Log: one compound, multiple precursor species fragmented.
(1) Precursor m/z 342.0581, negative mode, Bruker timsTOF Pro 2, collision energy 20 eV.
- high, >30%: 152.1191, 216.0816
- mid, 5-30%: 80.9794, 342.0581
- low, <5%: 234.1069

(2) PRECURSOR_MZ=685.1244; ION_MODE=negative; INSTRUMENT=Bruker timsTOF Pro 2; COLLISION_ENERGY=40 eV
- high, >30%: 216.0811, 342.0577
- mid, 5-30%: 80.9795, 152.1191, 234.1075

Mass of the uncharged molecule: 343.0654 from 342.0581 as [M-H]-, 343.0658 from 685.1244 as [2M-H]-.
What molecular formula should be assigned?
C13H17N3O4S2
For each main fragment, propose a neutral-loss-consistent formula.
from the [2M-H]- precursor, 216.0811 C8H14N3O2S-; 152.1191 C8H14N3-; 80.9795 C4HS-
SMILES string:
OC(=O)c1csc(S(=O)(=O)Nc2ccn(CCC(C)C)n2)c1
